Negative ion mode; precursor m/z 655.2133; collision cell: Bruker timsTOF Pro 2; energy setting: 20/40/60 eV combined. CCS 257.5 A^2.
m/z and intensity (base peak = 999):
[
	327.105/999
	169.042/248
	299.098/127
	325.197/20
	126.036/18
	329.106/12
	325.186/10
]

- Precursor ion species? [2M-H]-
- Neutral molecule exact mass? 328.1106
- Composition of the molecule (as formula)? C15H16N6OS
- Label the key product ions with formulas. 327.105 C15H15N6OS-
- Compound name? 2-propyl-N-{[4-(1H-1,2,3,4-tetrazol-5-yl)phenyl]methyl}-1,3-thiazole-5-carboxamide
- Tentative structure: CCCc1ncc(C(=O)NCc2ccc(-c3nnn[nH]3)cc2)s1
